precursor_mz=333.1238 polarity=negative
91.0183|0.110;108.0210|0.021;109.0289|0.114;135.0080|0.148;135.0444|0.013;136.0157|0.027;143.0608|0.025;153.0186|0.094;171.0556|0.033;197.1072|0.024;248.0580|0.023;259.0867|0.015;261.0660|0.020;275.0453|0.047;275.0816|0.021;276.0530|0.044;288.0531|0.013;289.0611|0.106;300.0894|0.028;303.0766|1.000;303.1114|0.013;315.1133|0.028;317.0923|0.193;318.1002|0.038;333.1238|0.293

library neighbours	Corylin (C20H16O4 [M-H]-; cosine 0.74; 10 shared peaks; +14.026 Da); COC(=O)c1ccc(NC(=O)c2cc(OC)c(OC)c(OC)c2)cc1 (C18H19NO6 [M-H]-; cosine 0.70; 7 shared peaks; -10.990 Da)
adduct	[M-H]-
formula	C20H18N2O3
fragments	318.1002 C19H14N2O3-, 317.0923 C19H13N2O3-, 303.0766 C18H11N2O3-, 289.0611 C17H9N2O3-, 276.0530 C16H8N2O3-, 275.0453 C16H7N2O3-
neutral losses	CH3 (a methyl radical) to 318.1002
class	Benzopyrans
smiles	CC(C)c1oc2cc(O)ccc2c(=O)c1-c1nc2ccccc2n1C
instrument	Orbitrap ID-X
collision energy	NCE 60%
